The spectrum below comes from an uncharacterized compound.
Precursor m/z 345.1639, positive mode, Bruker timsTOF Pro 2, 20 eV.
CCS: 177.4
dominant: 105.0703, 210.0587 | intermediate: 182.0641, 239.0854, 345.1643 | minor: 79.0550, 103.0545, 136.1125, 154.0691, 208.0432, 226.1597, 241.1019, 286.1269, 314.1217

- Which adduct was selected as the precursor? [M+H]+
- Elemental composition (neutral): C19H24N2O2S
- Which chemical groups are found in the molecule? amide; benzene ring; thiazole
- Report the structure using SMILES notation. Cc1ccccc1CN(C)C(=O)Cn1c2c(sc1=O)CC(C)CC2
